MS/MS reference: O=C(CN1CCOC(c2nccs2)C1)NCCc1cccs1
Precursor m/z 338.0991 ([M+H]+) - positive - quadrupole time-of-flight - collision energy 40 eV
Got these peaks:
84.044 21
86.005 6
98.060 26
100.022 7
101.071 14
111.027 69
112.022 98
114.018 5
123.027 4
128.053 4
129.066 4
153.049 9
154.069 4
155.064 16
183.059 100
185.057 7
211.091 8
239.086 47
241.084 3
253.101 6
CCS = 175.6
